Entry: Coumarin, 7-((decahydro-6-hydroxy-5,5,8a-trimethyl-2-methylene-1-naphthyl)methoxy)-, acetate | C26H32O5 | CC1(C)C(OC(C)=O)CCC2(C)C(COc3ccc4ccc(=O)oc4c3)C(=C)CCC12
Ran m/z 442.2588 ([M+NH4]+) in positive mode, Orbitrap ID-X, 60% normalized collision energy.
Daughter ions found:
| m/z | rel. int. | ion |
|---|---|---|
| 55.0540 | 5 | C4H7+ |
| 67.0539 | 8 | C5H7+ |
| 69.0696 | 4 | C5H9+ |
| 79.0539 | 6 | C6H7+ |
| 81.0696 | 10 | C6H9+ |
| 91.0540 | 12 | C7H7+ |
| 93.0696 | 10 | C7H9+ |
| 95.0853 | 29 | C7H11+ |
| 105.0696 | 15 | C8H9+ |
| 107.0489 | 6 | C7H7O+ |
| 107.0853 | 16 | C8H11+ |
| 109.1010 | 17 | C8H13+ |
| 119.0490 | 9 | C8H7O+ |
| 119.0854 | 19 | C9H11+ |
| 121.1010 | 9 | C9H13+ |
| 133.1012 | 16 | C10H13+ |
| 147.1168 | 13 | C11H15+ |
| 161.1326 | 4 | C12H17+ |
| 163.0390 | 100 | C9H7O3+ |
| 175.0394 | 4 | C10H7O3+ |
